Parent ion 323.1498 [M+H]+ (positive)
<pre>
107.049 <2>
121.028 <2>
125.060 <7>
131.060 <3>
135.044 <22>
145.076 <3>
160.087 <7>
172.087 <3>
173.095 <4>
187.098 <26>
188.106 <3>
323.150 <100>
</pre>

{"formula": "C18H18N4O2", "precursor_ion": "C18H19N4O2+", "fragments": "188.106 C10H12N4+; 187.098 C10H11N4+; 160.087 C9H10N3+; 135.044 C8H7O2+", "diagnostic_ions": "135.044 = methylenedioxybenzyl or methoxybenzoyl", "smiles": "COc1cccc(C(=O)NCc2ccnc(-c3cnn(C)c3)c2)c1", "instrument": "Orbitrap ID-X", "collision_energy": "merged NCE 20/60"}
